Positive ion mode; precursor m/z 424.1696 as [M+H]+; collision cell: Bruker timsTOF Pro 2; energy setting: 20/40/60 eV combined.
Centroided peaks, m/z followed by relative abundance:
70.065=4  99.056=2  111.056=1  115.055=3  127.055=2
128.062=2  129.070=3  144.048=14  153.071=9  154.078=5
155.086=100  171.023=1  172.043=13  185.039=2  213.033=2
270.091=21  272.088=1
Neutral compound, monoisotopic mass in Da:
423.1617
Determine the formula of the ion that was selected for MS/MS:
C23H26N3O3S+
Which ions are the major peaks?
172.043 C7H10NO2S+; 155.086 C12H11+; 154.078 C12H10+; 153.071 C12H9+; 144.048 C6H10NOS+; 129.070 C10H9+; 70.065 C4H8N+
Q: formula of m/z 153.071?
C12H9+
Loss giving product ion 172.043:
C16H16N2O
Formula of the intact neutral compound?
C23H25N3O3S
Equivalents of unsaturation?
13
Please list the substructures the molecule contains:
amide, thioether, benzene ring
Known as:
N-cyclopropyl-2-({[(5-methyl-1,2-oxazol-3-yl)carbamoyl]methyl}sulfanyl)-N-[1-(naphthalen-1-yl)ethyl]acetamide
Annotation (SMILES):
Cc1cc(NC(=O)CSCC(=O)N(C2CC2)C(C)c2cccc3ccccc23)no1
